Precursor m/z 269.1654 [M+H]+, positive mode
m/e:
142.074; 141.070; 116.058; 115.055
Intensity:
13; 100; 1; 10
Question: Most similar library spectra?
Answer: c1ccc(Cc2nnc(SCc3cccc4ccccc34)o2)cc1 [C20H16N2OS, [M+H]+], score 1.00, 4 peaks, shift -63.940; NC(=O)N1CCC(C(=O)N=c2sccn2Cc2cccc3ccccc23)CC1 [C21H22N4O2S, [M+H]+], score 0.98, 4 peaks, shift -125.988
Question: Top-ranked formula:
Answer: C17H20N2O
Question: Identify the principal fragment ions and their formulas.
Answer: 141.070 C11H9+
Question: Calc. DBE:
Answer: 9
Question: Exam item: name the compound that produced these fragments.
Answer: (3S,4S)-4-methyl-1-[(naphthalen-2-yl)methyl]pyrrolidine-3-carboxamide
Question: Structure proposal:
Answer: CC1CN(Cc2ccc3ccccc3c2)CC1C(N)=O
Question: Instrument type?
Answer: Bruker timsTOF Pro 2
Question: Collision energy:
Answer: 40 eV
Question: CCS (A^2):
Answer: 165.6
